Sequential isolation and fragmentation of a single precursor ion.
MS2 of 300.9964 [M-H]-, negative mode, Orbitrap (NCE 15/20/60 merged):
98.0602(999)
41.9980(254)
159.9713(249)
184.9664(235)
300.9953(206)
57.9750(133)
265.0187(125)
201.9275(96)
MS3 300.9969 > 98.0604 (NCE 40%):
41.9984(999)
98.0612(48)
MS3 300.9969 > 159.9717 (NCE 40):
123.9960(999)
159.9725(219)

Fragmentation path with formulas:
C12H11Cl2N2OS- -(C7H3Cl2NS)-> C5H8NO-
C12H11Cl2N2OS- -(C6H7NOS)-> C6H4Cl2N-
Assigned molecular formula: C12H12Cl2N2OS. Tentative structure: O=C(NC(=S)Nc1ccc(Cl)cc1Cl)C1CCC1.
